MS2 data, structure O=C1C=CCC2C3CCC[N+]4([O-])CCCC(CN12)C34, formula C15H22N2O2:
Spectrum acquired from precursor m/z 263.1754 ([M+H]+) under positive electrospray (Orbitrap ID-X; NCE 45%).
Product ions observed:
98.0962|12 C6H12N+
136.1117|26 C9H14N+
138.1275|13 C9H16N+
150.1272|15 C10H16N+
203.1179|20 C12H15N2O+
245.1647|100 C15H21N2O+
263.1751|92 C15H23N2O2+
